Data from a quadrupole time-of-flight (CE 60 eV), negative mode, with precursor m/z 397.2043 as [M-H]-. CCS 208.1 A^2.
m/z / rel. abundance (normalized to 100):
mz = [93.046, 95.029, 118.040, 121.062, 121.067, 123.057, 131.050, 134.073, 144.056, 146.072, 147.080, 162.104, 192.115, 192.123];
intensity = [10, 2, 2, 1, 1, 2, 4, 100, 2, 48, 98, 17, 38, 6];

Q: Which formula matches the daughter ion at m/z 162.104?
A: C9H12N3-
Q: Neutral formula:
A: C22H27FN4O2
Q: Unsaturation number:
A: 11
Q: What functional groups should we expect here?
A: aniline nitrogen, urea, benzene ring, pyridine, morpholine, aryl fluoride
Q: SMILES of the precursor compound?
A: Cc1nc(N2CCOCC2)ccc1NC(=O)NC1(c2ccc(F)cc2)CCCC1
